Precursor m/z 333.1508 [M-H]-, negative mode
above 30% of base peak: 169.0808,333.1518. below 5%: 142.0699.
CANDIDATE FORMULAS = C19H23FO4 (+0.1 ppm), C15H22N6OS (+1.5 ppm), C20H24F2S (+4.2 ppm), C12H20F2N6O3 (+4.7 ppm); 43 CHNOPSFCl formulas within 10 ppm
FORMULA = C15H22N6OS
FRAGMENTS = 169.0808 C8H13N2S-
GROUPS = urea; thiazole
SMILES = CCCc1nc(NC(=O)NCc2nnc3n2CCC3)sc1CC
NAME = 3-(5-ethyl-4-propyl-1,3-thiazol-2-yl)-1-({5H,6H,7H-pyrrolo[2,1-c][1,2,4]triazol-3-yl}methyl)urea
INSTRUMENT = Bruker timsTOF Pro 2
COLLISION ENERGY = 20 eV
CCS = 185.2
